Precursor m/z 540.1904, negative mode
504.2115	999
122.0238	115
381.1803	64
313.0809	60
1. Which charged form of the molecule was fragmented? [M+Cl]-
2. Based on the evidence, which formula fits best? C28H31N3O6
3. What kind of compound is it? Organoheterocyclic compounds > Piperidines > Benzylpiperidines
4. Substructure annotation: ester, methoxy, tertiary amine, nitro, benzene ring, piperidine
5. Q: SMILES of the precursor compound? COC(=O)C1=C(C)NC(C)=C(C(=O)OC2CCCN(Cc3ccccc3)C2)C1c1cccc([N+](=O)[O-])c1
6. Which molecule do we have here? Benidipine
7. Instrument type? Orbitrap ID-X
8. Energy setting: NCE 20
